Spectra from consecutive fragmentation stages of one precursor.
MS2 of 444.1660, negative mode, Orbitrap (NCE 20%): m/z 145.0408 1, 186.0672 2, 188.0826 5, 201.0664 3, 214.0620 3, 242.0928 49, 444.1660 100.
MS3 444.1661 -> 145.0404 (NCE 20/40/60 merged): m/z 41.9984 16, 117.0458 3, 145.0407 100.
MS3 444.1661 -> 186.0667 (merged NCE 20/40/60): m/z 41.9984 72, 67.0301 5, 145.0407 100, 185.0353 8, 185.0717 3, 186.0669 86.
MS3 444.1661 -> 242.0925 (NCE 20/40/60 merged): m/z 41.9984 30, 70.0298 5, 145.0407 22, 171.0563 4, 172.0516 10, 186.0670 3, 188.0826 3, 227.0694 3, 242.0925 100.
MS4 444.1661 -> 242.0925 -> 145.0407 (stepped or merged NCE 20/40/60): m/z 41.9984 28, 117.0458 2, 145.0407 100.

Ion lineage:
C24H22N5O4- -(C16H17N3O3)-> C8H5N2O-
C24H22N5O4- -(C14H14N2O3)-> C10H8N3O-
C24H22N5O4- -(C11H10N2O2)-> C13H12N3O2- -(C5H7NO)-> C8H5N2O-
1. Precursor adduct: [M-H]-
2. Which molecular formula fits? C24H23N5O4
3. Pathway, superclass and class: Alkaloids > Anthranilic acid alkaloids
4. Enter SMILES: CC1NC2N(C1=O)c1ccccc1C2(O)CC1C(=O)NC(C)c2nc3ccccc3c(=O)n21
5. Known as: Fumiquinazoline a
